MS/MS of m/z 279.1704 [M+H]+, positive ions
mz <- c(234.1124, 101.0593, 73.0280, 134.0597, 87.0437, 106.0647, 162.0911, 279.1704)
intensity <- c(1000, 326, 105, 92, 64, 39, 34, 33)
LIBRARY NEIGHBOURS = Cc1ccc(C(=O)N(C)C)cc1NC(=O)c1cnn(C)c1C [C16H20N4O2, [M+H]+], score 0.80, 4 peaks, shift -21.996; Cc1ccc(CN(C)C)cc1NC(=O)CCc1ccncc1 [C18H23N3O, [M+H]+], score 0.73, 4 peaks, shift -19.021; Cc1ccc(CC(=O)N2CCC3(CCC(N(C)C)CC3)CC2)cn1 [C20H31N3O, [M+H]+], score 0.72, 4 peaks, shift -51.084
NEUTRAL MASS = 278.1630
FORMULA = C15H22N2O3
SMILES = c1ccc(NC(=O)C2OCCOC2C)c(CNCC)c1
INSTRUMENT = Orbitrap ID-X
COLLISION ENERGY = NCE 30%
